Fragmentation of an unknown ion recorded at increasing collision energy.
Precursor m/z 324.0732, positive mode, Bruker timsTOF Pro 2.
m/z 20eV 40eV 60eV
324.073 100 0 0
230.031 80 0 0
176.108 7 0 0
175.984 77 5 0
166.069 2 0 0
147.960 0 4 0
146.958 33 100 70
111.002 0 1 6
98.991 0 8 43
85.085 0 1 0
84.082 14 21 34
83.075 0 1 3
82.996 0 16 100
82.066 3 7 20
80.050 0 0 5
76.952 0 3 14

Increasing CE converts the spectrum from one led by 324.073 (C15H18NO3S2+) to one led by 82.996 (C4H3S+).
Adduct	[M+H]+
Formula	C15H17NO3S2
Smiles	O=S(=O)(c1ccsc1)N1CCC(Oc2ccccc2)CC1
